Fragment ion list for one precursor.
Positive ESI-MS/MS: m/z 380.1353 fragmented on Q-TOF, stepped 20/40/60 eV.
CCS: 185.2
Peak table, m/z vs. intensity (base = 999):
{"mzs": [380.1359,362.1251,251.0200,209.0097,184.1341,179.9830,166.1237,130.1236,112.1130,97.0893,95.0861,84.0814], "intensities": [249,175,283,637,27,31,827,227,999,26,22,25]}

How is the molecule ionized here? [M+H]+
Elemental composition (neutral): C16H21ClF3N3O2
RDBE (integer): 6
Annotated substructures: amide, alcohol, aniline nitrogen, pyridine, pyrrolidine, trifluoromethyl, aryl chloride
Please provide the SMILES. C(C)(C)(O)C1CCCN1C(=O)CCNc1ncc(C(F)(F)F)cc1Cl
